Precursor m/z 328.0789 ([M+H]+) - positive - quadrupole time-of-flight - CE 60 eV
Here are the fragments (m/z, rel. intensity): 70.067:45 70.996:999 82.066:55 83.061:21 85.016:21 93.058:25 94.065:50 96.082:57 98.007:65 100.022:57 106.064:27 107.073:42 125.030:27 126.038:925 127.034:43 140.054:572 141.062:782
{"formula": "C13H17N3O3S2", "smiles": "CC(C)c1nc(CS(=O)(=O)Cc2noc(C3CC3)n2)cs1"}
